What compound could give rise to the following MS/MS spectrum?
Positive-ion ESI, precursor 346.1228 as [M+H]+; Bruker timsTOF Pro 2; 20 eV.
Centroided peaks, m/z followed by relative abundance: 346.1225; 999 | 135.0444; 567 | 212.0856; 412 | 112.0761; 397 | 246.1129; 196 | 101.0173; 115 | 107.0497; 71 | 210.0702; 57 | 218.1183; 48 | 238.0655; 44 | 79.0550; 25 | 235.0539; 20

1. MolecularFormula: C17H19N3O3S
2. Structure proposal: O=C(Nc1nccs1)C1CCN(C(=O)C2CC2c2ccco2)CC1
